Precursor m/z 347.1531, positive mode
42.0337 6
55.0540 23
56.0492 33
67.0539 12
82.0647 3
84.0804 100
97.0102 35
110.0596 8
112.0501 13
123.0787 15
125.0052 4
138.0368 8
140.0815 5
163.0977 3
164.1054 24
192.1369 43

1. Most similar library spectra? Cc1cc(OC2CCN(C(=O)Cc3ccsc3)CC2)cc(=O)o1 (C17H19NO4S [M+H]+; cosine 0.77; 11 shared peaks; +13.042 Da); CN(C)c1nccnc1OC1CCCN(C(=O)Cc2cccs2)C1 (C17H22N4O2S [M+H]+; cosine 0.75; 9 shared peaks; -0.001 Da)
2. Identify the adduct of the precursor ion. [M+H]+
3. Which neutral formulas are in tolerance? C13H27FO7S (-1.0 ppm), C12H23ClN8S (+1.0 ppm), C17H22N4O2S (-1.5 ppm), C9H24ClFN8OS (-2.3 ppm), C10H19FN10OS (+2.9 ppm); 34 CHNOPSFCl formulas within 5 ppm
4. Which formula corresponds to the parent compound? C17H22N4O2S
5. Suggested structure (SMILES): N1(C(=O)Cc2cccs2)CCC(Nc2nccnc2OCC)CC1
6. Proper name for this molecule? 1-{4-[(3-ETHOXYPYRAZIN-2-YL)AMINO]PIPERIDIN-1-YL}-2-(THIOPHEN-2-YL)ETHAN-1-ONE
7. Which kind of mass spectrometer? Orbitrap ID-X
8. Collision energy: NCE 60%
